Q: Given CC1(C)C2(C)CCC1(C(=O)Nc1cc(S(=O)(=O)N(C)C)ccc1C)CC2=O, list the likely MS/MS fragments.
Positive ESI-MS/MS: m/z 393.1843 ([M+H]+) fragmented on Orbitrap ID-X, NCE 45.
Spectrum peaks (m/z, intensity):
(44.049 34)  (107.085 19)  (123.116 95)  (144.080 100)  (151.111 24)  (153.127 17)  (179.106 70)  (205.076 41)  (233.071 25)  (256.170 22)  (284.165 79)  (302.175 24)
